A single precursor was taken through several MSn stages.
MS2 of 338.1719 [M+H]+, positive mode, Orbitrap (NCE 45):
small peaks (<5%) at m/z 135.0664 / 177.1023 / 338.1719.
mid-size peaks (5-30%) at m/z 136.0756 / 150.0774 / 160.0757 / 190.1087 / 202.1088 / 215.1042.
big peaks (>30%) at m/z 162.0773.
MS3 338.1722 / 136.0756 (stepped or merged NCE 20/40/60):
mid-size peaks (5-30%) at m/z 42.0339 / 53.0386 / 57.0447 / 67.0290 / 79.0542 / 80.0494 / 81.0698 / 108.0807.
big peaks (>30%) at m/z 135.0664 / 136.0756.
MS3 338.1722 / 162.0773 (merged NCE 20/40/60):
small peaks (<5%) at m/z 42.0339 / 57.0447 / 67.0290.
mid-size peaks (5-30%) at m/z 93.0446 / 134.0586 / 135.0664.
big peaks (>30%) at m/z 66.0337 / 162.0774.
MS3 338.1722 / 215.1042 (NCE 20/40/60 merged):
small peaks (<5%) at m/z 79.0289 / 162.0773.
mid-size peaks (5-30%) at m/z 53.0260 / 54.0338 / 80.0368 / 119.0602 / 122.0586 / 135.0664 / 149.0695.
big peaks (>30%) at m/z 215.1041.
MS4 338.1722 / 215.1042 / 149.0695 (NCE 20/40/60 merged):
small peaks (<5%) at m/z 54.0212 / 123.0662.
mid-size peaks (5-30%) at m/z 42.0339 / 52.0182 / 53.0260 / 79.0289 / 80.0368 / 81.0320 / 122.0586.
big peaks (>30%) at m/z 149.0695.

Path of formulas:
C17H20N7O+, minus C10H12N2O gives C7H8N5+
Question: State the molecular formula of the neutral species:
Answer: C17H19N7O
Question: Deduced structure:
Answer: Cc1nnc2ccc(N3CC(Cn4nc5c(cc4=O)CCC5)C3)nn12
